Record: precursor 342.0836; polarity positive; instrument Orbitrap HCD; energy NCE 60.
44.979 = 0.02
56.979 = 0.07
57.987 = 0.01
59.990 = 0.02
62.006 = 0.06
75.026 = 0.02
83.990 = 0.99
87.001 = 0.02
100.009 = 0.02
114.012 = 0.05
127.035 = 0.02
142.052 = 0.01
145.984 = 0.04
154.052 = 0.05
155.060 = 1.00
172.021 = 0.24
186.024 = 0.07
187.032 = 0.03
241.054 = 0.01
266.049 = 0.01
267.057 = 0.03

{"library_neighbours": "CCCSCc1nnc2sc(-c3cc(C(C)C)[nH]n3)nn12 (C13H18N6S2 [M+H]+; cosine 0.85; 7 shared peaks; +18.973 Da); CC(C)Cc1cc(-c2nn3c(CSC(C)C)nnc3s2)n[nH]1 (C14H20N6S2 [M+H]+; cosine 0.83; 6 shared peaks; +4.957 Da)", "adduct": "[M+H]+", "formula": "C16H15N5S2", "smiles": "CC(C)SCc1nnc2sc(-c3cccc4cccnc34)nn12"}
